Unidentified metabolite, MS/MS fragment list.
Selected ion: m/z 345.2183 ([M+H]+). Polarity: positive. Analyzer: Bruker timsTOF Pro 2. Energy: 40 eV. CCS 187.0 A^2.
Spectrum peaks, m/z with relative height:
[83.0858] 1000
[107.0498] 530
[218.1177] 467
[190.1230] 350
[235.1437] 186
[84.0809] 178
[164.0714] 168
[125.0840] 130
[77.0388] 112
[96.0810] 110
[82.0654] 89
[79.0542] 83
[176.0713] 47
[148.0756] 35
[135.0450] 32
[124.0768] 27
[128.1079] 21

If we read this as [M+H]+, the neutral should be 345.2183 - 1.0073 = 344.2110 Da.
Exam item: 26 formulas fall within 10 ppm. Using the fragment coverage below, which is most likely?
C13H28N8OS +1.0 ppm, 95%
C20H28N2O3 +3.0 ppm, 100%
C14H29N6O2P +6.0 ppm, 99%
C13H25FN8O2 +7.5 ppm, 99%
On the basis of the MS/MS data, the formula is C20H28N2O3 (+3.0 ppm; 8 rings and double bonds).
Assigned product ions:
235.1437 C13H19N2O2+, loss of C7H10O
218.1177 C13H16NO2+, loss of C7H13NO
190.1230 C12H16NO+, loss of C8H13NO2
107.0498 C7H7O+, loss of C13H22N2O2
83.0858 C6H11+, loss of C14H18N2O3
Which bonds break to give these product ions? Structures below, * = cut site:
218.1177 *C1CCN(C(=O)COc2ccccc2)CC1
107.0498 *COc1ccccc1
83.0858 *C1CCCCC1
Spectrum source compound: O=C(NC1CCN(C(=O)COc2ccccc2)CC1)C1CCCCC1, C20H28N2O3.
